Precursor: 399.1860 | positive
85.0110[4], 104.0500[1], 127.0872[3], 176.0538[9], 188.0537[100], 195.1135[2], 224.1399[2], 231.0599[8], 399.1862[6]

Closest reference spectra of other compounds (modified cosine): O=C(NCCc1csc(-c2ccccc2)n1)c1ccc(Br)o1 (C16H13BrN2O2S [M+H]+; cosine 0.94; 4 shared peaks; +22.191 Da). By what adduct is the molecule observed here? [M+H]+. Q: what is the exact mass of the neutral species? 398.1776. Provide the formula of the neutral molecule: C21H26N4O2S. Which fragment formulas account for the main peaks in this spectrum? 231.0599 C12H11N2OS+, 188.0537 C11H10NS+, 176.0538 C10H10NS+. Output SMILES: Cc1nc(-c2ccccc2)sc1CNC(=O)N1CCCN(C(=O)C2CC2)CC1. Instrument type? Bruker timsTOF Pro 2. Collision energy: stepped 20/40/60 eV. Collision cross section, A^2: 189.4.
